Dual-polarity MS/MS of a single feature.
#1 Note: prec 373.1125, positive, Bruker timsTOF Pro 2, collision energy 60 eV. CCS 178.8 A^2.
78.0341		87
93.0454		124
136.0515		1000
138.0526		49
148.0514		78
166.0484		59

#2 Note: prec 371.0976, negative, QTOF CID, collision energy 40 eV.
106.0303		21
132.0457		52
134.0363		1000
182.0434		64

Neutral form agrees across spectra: 372.1052 from 373.1125 as [M+H]+, 372.1049 from 371.0976 as [M-H]-.
{"formula": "C15H15F3N4O4", "fragments": "from the [M+H]+ precursor, 166.0484 C6H7F3NO+, 138.0526 C5H7F3N+, 78.0341 C5H4N+", "smiles": "c1cccn2c(=O)n(CCC(=O)N3CC(C(=O)O)C(C(F)(F)F)C3)nc12"}
